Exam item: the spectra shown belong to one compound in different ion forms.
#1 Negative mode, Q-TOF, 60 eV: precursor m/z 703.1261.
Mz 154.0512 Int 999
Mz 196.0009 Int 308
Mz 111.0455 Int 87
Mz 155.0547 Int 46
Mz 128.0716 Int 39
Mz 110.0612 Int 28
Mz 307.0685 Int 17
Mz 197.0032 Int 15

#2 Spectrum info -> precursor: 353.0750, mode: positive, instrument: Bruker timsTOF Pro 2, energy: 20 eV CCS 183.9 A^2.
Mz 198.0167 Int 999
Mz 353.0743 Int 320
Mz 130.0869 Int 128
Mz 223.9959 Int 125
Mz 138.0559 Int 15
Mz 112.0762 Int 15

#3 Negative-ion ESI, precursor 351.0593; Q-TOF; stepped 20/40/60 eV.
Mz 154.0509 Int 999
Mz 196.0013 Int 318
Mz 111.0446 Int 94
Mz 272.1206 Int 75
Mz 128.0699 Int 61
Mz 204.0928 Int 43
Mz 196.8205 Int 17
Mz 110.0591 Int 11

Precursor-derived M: 352.0667 from 703.1261 as [2M-H]-; 352.0677 from 353.0750 as [M+H]+; 352.0666 from 351.0593 as [M-H]-.
Q: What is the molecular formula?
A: C14H16N4O3S2
Q: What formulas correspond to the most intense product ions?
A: from the [2M-H]- precursor, 196.0009 C7H6N3S2-; 154.0512 C7H8NO3-; 128.0716 C6H10NO2-; 111.0455 C6H7O2-
Q: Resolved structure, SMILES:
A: Cc1ccsc1-c1nsc(NC(=O)NC2CCC(C(=O)O)C2)n1
